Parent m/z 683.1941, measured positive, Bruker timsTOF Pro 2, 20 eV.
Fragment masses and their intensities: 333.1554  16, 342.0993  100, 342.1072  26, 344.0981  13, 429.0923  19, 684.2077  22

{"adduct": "[2M+H]+", "neutral_mass": "341.0931", "formula": "C18H16ClN3O2"}
